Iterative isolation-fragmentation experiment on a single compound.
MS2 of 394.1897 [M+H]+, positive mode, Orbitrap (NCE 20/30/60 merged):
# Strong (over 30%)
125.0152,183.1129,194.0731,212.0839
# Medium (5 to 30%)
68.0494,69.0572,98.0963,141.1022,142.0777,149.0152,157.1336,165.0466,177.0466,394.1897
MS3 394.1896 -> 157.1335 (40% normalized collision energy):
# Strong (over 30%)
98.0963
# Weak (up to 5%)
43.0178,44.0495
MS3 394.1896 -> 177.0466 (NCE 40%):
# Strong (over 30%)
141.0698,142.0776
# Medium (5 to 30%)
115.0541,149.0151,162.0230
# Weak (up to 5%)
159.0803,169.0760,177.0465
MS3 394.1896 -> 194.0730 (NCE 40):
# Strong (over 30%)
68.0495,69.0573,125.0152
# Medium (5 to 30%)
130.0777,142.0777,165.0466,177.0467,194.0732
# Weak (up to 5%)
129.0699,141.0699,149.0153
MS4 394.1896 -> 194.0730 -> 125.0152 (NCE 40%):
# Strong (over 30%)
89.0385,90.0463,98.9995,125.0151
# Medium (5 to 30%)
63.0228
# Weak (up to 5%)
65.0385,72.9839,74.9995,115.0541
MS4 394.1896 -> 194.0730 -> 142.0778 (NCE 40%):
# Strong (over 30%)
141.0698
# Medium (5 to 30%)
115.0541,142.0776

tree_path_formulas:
C20H29ClN3O3+ -(C12H12ClNO2)-> C8H17N2O+
C20H29ClN3O3+ -(C9H19N3O3)-> C11H10Cl+
C20H29ClN3O3+ -(C9H16N2O3)-> C11H13ClN+ -(C4H7N)-> C7H6Cl+
C20H29ClN3O3+ -(C9H16N2O3)-> C11H13ClN+ -(ClH3N)-> C11H10+
1. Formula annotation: C20H28ClN3O3
2. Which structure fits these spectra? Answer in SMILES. CC(=O)N1CCC(CNC(=O)N2CCC(O)(Cc3cccc(Cl)c3)C2)CC1
